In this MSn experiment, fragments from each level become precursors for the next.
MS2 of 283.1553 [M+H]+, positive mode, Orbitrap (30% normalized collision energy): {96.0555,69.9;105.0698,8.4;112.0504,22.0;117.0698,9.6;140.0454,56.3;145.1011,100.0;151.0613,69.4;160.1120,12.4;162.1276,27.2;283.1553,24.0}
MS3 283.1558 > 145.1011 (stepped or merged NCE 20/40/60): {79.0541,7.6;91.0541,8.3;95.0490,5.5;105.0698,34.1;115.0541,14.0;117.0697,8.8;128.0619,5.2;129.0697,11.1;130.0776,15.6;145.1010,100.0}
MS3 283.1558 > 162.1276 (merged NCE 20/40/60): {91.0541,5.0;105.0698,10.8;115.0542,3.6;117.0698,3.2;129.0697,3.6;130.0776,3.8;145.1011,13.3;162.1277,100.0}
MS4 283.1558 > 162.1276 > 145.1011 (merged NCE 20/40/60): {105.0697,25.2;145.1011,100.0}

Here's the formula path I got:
C16H19N4O+ -(C5H6N4O)-> C11H13+
C16H19N4O+ -(C5H3N3O)-> C11H16N+ -(H3N)-> C11H13+
Molecular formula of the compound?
C16H18N4O
Propose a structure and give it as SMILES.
Cc1ccccc1C1CCN(C(=O)c2nccnc2N)C1
